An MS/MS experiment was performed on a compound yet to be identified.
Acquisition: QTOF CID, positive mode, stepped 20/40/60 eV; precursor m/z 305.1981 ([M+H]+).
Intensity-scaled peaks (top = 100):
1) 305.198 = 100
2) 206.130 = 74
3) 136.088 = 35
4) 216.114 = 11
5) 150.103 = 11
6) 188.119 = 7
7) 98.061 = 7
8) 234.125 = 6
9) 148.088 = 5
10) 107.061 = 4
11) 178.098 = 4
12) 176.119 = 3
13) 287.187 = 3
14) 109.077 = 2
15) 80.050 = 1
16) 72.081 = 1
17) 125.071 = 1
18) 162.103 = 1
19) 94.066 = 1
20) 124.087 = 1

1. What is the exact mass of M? 304.1899
2. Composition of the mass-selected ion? C16H25N4O2+
3. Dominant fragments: 234.125 C12H16N3O2+; 216.114 C12H14N3O+; 206.130 C11H16N3O+; 188.119 C11H14N3+; 150.103 C8H12N3+; 148.088 C8H10N3+; 136.088 C7H10N3+; 98.061 C5H8NO+
4. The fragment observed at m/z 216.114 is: C12H14N3O+
5. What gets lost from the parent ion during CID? C4H9N (pyrrolidine) to 234.125
6. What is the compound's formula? C16H24N4O2
7. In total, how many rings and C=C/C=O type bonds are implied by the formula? 7
8. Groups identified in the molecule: amide, alcohol, aniline nitrogen, piperidine, pyrrolidine, pyrimidine
9. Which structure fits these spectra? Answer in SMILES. Cc1cnc(N2CCCC(O)(C(=O)N3CCCC3)C2)nc1C
